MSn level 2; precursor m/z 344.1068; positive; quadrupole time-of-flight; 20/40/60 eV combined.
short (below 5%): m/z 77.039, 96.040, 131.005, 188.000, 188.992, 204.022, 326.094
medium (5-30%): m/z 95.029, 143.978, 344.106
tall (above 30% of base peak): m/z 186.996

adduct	[M+H]+
formula	C16H19ClFNO4
fragments	326.094 C16H18ClFNO3+; 186.996 C8H5ClFO2+; 143.978 C6H2ClFO+; 95.029 C6H4F+
neutral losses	H2O (water) to 326.094
smiles	COc1cc(F)c(C(=O)NC2CC(O)C23CCOCC3)c(Cl)c1
